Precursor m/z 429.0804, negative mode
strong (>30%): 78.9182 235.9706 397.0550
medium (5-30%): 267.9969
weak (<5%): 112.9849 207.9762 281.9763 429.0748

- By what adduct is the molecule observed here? [M-H]-
- exact_mass_neutral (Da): 430.0892
- Composition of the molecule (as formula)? C21H23BrN2O3
- Precursor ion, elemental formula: C21H22BrN2O3-
- Top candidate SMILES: COC(=O)N1CCc2ccc(Br)cc2C1C(=O)Nc1c(C)cc(C)cc1C
- Instrument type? Orbitrap ID-X
- Energy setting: 20% (normalized)
